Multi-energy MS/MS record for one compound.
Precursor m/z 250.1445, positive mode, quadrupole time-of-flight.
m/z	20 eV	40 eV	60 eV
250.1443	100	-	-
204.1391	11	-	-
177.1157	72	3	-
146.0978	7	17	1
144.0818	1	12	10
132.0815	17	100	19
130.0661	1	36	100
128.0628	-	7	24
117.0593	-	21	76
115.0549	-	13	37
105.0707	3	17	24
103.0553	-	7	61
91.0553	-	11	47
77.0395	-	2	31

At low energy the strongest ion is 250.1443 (C14H20NO3+), but at high energy 130.0661 (C9H8N+) outgrows it.
- Fragmented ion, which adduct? [M+H]+
- What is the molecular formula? C14H19NO3
- Can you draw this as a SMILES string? CC1CN(C(C)C(=O)O)CC(c2ccccc2)O1
